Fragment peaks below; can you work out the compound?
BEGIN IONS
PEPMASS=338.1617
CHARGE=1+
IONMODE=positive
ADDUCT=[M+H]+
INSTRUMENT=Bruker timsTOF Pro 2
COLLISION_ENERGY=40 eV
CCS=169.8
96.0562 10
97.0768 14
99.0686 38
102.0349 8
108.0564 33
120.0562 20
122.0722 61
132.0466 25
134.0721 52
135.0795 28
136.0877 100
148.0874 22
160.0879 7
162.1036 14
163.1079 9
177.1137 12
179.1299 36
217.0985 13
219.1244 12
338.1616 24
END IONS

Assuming [M+H]+, subtracting the adduct gives 338.1617 - 1.0073 = 337.1544 Da for the neutral.
Filtering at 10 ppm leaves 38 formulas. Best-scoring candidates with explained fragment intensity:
C9H21FN9O2P +1.3 ppm, 97%
C18H19N5O2 +1.6 ppm, 100%
C15H20FN5O3 -1.8 ppm, 100%
C16H24N3O3P -3.3 ppm, 98%
C15H23N5O2S -8.4 ppm, 100%
Coverage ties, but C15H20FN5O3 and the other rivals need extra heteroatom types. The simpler C18H19N5O2 is right (+1.6 ppm; RDBE 12).
Here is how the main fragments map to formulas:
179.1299 C9H15N4+, loss of C9H5NO2
136.0877 C7H10N3+, loss of C11H10N2O2
134.0721 C7H8N3+, loss of C11H12N2O2
122.0722 C6H8N3+, loss of C12H12N2O2
108.0564 C5H6N3+, loss of C13H14N2O2
Everything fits N#Cc1ccc(OCC(=O)N2CCCN(c3cccnn3)CC2)cc1, a C18H19N5O2 molecule.
